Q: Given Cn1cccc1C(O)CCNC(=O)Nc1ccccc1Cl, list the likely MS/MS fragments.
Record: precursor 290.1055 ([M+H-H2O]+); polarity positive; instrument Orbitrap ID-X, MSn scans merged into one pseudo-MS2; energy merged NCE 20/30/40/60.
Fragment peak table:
42.0338 [29](C2H4N+) 51.0229 [7](C4H3+) 53.0385 [3] 56.0492 [11](C3H6N+) 65.0385 [2](C5H5+) 77.0385 [21](C6H5+) 79.0541 [17](C6H7+) 80.0492 [2](C5H6N+) 81.0572 [2](C5H7N+) 91.0541 [3](C7H7+) 95.0490 [13](C6H7O+) 104.0493 [3](C7H6N+) 105.0446 [4](C6H5N2+) 105.0572 [4](C7H7N+) 120.0805 [100](C8H10N+)
